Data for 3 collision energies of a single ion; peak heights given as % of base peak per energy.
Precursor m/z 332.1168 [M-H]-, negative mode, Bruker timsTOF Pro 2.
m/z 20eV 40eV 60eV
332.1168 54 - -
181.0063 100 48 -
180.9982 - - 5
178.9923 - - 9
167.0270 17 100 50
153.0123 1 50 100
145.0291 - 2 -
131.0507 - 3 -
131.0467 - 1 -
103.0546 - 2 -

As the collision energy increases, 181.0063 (C9H6ClO2-) gives way to 153.0123 (C8H6ClO-) as the dominant ion.
Q: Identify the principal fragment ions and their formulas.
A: 181.0063 C9H6ClO2-, 167.0270 C9H8ClO-, 153.0123 C8H6ClO-
Q: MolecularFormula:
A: C17H20ClN3O2
Q: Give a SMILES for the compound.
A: CC(C)Cn1cc(NC(=O)C2COc3ccc(Cl)cc3C2)cn1
Q: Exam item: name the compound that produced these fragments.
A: 6-chloro-N-[1-(2-methylpropyl)-1H-pyrazol-4-yl]-3,4-dihydro-2H-1-benzopyran-3-carboxamide
